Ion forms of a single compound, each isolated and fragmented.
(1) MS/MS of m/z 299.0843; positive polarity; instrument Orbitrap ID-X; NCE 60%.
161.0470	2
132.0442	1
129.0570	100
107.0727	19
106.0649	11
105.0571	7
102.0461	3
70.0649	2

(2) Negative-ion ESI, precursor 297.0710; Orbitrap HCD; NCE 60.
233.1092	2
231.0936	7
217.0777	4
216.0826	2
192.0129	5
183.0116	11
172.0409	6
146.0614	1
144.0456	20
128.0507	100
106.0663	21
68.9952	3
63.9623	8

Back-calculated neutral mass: 298.0770 from 299.0843 as [M+H]+, 298.0783 from 297.0710 as [M-H]-.
- Formula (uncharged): C16H14N2O2S
- Interpreted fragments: from the [M-H]- precursor, 192.0129 C9H6NO2S-; 128.0507 C9H6N-; 106.0663 C7H8N-; 63.9623 O2S-
- Proposed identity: N-(2-methylphenyl)quinoline-5-sulfonamide
- Resolved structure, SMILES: Cc1ccccc1NS(=O)(=O)c1cccc2ncccc12
